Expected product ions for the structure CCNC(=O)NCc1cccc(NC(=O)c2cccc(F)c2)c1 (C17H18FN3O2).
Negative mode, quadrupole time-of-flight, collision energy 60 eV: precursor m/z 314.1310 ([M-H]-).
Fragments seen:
- weak: 92.0508
- medium: 118.0295
- strong: 75.0253,95.0307
CCS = 176.8
